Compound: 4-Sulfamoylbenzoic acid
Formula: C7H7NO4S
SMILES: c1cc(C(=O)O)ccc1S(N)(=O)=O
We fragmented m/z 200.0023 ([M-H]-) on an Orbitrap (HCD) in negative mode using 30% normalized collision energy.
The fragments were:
strong (>30%): 79.9808 [H2NO2S-] 156.0123 [C6H6NO2S-]
weak (<5%): 139.9936 [C6H4O2S-]
